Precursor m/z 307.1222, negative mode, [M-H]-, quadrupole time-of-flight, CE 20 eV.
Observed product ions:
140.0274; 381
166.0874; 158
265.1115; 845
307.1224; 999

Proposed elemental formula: C16H21ClN2O2
In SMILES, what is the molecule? CC(=O)NC(C(=O)Nc1ccc(C)c(Cl)c1)C1CCCC1
